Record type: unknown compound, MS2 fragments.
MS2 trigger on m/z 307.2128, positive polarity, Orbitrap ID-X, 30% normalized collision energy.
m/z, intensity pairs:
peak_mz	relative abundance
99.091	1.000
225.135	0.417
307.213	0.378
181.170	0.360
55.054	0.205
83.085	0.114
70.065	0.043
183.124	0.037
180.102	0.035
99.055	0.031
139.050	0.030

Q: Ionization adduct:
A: [M+H]+
Q: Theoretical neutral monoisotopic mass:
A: 306.2056
Q: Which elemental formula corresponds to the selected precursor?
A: C16H27N4O2+
Q: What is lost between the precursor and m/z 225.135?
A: C6H10
Q: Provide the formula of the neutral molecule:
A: C16H26N4O2
Q: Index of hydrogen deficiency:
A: 6
Q: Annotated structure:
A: Cc1cc(NC(=O)CN2CCN(CC3(C)CCC3)CC2)no1
